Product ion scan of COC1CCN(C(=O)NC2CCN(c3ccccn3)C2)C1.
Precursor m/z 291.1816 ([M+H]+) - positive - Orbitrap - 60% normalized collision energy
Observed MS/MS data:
70.065:17.8 [C4H8N+] 96.044:24.8 [C5H6NO+] 100.039:36.0 [C4H6NO2+]
119.060:17.4 [C7H7N2+] 132.068:30.7 [C8H8N2+] 145.076:27.6 [C9H9N2+]
147.092:100.0 [C9H11N2+] 190.098:50.5 [C10H12N3O+]
